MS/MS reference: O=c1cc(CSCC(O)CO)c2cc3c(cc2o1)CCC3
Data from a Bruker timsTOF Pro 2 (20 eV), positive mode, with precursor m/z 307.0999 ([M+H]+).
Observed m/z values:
mz,intensity,formula
307.100,331,C16H19O4S+
289.090,999,C16H17O3S+
271.079,259,C16H15O2S+
245.064,176,C14H13O2S+
243.048,91,C14H11O2S+
233.064,129,C13H13O2S+
231.048,69,C13H11O2S+
203.053,65,C12H11OS+
200.083,56,C13H12O2+
185.097,85,
171.081,117,C12H11O+
